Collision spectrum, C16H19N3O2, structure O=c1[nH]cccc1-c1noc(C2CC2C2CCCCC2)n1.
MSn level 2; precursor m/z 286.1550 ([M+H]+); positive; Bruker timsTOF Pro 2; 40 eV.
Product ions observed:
65.0386 3
67.0544 11
77.0386 6
79.0541 24
81.0699 31
83.0492 3
83.0855 8
91.0547 54
93.0694 4
95.0858 3
97.0646 3
105.0703 28
107.0860 14
118.0402 7
121.0399 2
133.1011 9
136.0511 100
190.0610 15
Ion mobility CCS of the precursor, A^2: 174.2
